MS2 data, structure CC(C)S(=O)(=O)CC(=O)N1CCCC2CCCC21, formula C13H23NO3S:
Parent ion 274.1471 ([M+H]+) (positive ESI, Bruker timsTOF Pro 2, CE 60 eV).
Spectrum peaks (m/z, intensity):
m/z (Th)	Intensity [%]
96.0812	100
67.0545	18
79.0543	15
82.0652	13
110.0967	13
77.0386	11
93.0702	11
91.0541	7
109.1014	7
81.0702	6
81.0573	6
124.1124	4
122.0969	4
80.0495	4
138.0915	3
152.1077	3
Collision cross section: 160.2
